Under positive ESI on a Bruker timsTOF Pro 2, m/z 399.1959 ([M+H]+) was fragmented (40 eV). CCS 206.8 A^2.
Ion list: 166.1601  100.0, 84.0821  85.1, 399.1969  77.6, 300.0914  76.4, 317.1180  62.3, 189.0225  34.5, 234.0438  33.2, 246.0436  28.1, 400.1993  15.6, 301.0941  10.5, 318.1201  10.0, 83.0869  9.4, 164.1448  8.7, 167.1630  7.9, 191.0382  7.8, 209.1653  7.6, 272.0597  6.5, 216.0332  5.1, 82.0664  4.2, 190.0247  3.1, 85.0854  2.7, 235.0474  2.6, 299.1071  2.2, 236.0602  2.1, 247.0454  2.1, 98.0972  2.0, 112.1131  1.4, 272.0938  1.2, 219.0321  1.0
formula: C22H27ClN4O
smiles: O=C(NC1CCN(C2CCCCC2)CC1)c1ccnc(-c2ccc(Cl)cc2)n1
name: 2-(4-chlorophenyl)-N-(1-cyclohexylpiperidin-4-yl)pyrimidine-4-carboxamide
